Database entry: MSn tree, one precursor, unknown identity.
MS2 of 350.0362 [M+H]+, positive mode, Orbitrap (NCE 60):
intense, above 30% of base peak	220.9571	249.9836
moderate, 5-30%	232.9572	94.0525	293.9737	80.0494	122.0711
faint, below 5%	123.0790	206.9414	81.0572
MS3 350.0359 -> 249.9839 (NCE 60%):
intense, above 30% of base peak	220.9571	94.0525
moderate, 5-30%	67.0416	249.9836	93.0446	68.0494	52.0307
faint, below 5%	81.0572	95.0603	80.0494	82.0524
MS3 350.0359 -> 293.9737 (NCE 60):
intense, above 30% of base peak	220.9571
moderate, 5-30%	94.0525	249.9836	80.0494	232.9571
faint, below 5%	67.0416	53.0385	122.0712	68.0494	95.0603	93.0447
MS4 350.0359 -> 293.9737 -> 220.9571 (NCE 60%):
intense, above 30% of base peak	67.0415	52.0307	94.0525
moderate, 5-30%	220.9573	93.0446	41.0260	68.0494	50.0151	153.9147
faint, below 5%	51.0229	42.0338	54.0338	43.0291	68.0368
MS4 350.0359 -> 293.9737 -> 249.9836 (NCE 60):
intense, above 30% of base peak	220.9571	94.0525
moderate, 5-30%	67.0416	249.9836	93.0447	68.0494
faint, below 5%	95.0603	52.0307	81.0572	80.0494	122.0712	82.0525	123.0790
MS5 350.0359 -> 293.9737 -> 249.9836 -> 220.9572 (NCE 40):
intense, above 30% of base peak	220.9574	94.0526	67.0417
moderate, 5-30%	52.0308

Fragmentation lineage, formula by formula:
C11H17IN3O2+ -(C5H8O2)-> C6H9IN3+
C11H17IN3O2+ -(C4H8)-> C7H9IN3O2+ -(C2H3NO2)-> C5H6IN2+
C11H17IN3O2+ -(C4H8)-> C7H9IN3O2+ -(CO2)-> C6H9IN3+ -(CH3N)-> C5H6IN2+
Molecular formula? C11H16IN3O2. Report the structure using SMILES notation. O=C(OC(C)(C)C)N1CCc2nc(I)[nH]c2C1.
